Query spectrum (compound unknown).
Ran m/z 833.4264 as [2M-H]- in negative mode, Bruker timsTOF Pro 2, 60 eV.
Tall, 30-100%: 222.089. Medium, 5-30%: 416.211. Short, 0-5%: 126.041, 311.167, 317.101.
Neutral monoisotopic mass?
417.2176
Composition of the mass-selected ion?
C42H55F2N10O6-
What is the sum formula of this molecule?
C21H28FN5O3
Total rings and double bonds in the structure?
10
Functional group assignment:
imide; aniline nitrogen; urea; benzene ring; piperazine; aryl fluoride
Give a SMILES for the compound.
CC1CN(c2cccc(F)c2)CCN1C(=O)NCC1CCCC12NC(=O)N(C)C2=O
